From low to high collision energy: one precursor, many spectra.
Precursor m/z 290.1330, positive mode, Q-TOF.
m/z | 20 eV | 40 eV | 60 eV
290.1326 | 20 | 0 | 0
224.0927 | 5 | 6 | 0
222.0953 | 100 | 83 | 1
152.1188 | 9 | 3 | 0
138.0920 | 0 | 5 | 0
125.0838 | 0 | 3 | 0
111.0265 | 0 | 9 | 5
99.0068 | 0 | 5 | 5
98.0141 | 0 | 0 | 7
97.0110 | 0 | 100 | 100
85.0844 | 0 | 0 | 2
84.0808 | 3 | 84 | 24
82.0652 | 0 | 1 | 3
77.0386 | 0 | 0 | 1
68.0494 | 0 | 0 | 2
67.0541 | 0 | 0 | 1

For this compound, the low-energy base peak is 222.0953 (C12H16NOS+) and the high-energy base peak is 97.0110 (C5H5S+).
{"adduct": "[M+H]+", "formula": "C15H19N3OS", "smiles": "O=C(CCc1ccsc1)N1CCCC1Cn1cccn1", "name": "1-{2-[(1H-pyrazol-1-yl)methyl]pyrrolidin-1-yl}-3-(thiophen-3-yl)propan-1-one"}
